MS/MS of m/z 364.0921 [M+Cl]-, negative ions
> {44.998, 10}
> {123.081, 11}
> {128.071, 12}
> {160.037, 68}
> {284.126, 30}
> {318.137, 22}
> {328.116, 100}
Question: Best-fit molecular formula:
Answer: C16H18F3NO3
Question: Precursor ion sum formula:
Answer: C16H18ClF3NO3-
Question: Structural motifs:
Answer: carboxylic acid, amide, benzene ring, trifluoromethyl
Question: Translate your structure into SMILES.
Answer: O=C(O)CC1(CC(=O)Nc2ccc(C(F)(F)F)cc2)CCCC1
Question: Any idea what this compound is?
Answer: (1-{2-oxo-2-[4-(trifluoromethyl)anilino]ethyl}cyclopentyl)acetic acid
Question: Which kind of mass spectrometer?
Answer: Orbitrap ID-X
Question: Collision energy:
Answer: merged NCE 15/20/60
